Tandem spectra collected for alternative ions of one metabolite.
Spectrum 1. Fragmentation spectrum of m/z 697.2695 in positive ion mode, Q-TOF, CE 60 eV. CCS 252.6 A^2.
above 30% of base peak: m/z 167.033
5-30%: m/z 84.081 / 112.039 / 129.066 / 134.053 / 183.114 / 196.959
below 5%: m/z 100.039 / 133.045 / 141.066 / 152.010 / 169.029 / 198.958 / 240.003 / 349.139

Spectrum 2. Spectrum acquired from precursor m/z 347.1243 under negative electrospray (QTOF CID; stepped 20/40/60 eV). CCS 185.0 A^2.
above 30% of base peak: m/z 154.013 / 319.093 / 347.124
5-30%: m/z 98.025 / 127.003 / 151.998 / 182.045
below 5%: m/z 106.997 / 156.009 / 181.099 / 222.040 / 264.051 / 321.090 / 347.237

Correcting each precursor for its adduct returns 348.1311 from 697.2695 as [2M+H]+; 348.1316 from 347.1243 as [M-H]-.
So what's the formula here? C18H21FN2O2S. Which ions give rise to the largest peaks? from the [2M+H]+ precursor, 167.033 C9H8FS+; 141.066 C6H9N2O2+; 129.066 C5H9N2O2+; 112.039 C5H6NO2+; 84.081 C5H10N+. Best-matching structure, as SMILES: O=C(NC1CCSc2c(F)cccc21)C1CC(=O)N(CC2CC2)C1.
